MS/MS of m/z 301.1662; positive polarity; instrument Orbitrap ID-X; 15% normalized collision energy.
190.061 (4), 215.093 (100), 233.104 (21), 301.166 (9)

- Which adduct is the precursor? [M+H]+
- Mass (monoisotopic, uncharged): 300.1586
- Formula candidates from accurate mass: C16H20N4O2 (+1.0 ppm), C11H23F3N4S (-2.1 ppm), C13H21FN4O3 (-2.8 ppm), C8H24N6O4S (+3.2 ppm), C14H25N2O3P (-4.5 ppm); 12 CHNOPSFCl formulas within 5 ppm
- Identify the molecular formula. C16H20N4O2
- Main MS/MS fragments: 233.104 C11H13N4O2+; 215.093 C11H11N4O+
- Anyone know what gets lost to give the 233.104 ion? C5H8
- SMILES: CCC1(C)COCCN1C(=O)c1cc(-n2cccn2)ccn1
